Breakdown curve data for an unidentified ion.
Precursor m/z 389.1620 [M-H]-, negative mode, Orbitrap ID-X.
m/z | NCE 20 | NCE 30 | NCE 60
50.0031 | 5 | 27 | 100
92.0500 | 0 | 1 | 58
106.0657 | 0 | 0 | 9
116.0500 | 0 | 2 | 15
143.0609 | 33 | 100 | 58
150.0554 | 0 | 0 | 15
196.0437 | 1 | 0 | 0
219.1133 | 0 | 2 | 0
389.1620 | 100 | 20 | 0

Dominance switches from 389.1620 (C22H21N4O3-) to 50.0031 (C3N-) across the collision energy range.
- Peak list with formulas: 143.0609 C9H7N2-; 116.0500 C8H6N-; 50.0031 C3N-
- Molecular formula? C22H22N4O3
- Tentative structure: Cc1c(NC(=O)c2cnn(-c3ccccc3)c2)cccc1C(=O)N1CCOCC1
